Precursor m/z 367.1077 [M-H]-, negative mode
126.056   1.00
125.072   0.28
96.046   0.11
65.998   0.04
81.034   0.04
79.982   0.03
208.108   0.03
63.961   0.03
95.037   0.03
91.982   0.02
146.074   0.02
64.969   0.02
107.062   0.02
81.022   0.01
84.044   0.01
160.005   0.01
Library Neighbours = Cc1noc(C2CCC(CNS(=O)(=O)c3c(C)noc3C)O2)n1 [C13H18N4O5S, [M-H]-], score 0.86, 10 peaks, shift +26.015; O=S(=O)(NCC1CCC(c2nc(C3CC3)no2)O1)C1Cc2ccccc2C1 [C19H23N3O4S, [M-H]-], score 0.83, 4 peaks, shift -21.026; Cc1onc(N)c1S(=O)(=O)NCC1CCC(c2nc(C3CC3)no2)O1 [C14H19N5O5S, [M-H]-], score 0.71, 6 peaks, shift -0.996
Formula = C15H20N4O5S
Fragments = 125.072 C6H9N2O-; 96.046 C5H6NO-; 81.034 C5H5O-; 79.982 H2NO2S-; 65.998 C3NO-
Smiles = C1(c2noc(C3CCC(CNS(=O)(=O)c4c(C)noc4C)O3)n2)CC1
Instrument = Bruker timsTOF Pro 2
Collision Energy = 60 eV
Ccs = 185.0
